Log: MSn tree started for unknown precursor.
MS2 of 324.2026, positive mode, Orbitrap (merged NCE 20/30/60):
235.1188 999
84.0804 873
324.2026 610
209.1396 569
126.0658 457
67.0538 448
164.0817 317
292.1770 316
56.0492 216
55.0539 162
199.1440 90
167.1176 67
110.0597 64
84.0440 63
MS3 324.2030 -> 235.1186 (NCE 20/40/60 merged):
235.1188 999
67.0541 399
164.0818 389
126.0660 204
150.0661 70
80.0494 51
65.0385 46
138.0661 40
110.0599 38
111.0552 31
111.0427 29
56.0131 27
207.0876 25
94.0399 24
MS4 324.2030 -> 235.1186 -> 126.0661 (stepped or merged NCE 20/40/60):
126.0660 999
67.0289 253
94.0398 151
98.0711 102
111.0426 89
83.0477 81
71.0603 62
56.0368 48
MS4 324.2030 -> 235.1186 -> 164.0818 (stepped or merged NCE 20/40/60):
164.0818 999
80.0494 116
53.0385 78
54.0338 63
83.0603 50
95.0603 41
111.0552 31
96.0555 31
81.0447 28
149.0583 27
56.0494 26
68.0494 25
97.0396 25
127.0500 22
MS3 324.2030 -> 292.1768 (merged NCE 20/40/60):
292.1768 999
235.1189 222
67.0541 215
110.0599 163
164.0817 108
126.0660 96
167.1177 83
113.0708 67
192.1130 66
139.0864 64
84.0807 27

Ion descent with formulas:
C15H26N5O3+ -(C4H11NO)-> C11H15N4O2+ -(C6H7NO)-> C5H8N3O+
C15H26N5O3+ -(C4H11NO)-> C11H15N4O2+ -(C3H5NO)-> C8H10N3O+
C15H26N5O3+ -(CH4O)-> C14H22N5O2+
1. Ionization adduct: [M+H]+
2. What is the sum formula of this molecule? C15H25N5O3
3. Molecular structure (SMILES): COCCCNC(=O)N1CCC(Nc2nccnc2OC)CC1
4. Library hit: N-(3-METHOXYPROPYL)-4-[(3-METHOXYPYRAZIN-2-YL)AMINO]PIPERIDINE-1-CARBOXAMIDE
